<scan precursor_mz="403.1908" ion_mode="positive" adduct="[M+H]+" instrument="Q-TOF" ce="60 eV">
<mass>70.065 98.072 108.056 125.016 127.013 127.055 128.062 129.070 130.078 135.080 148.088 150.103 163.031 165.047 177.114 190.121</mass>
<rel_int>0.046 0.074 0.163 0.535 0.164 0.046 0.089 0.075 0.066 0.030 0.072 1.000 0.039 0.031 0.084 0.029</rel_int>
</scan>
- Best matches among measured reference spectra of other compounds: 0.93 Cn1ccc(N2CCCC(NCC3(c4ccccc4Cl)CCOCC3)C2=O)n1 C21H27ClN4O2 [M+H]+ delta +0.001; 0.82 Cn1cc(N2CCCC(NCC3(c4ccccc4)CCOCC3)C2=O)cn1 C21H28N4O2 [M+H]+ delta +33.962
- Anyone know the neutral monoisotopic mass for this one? 402.1823
- Neutral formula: C21H27ClN4O2
- Product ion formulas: 177.114 C9H13N4+, 150.103 C8H12N3+, 148.088 C8H10N3+, 129.070 C10H9+, 128.062 C10H8+, 125.016 C7H6Cl+, 108.056 C5H6N3+, 98.072 C4H8N3+
- Substructure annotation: lactam, secondary amine, benzene ring, pyrazole, aryl chloride
- Name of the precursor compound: 3-({[4-(4-chlorophenyl)oxan-4-yl]methyl}amino)-1-(1-methyl-1H-pyrazol-3-yl)piperidin-2-one
- What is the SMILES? Cn1ccc(N2CCCC(NCC3(c4ccc(Cl)cc4)CCOCC3)C2=O)n1
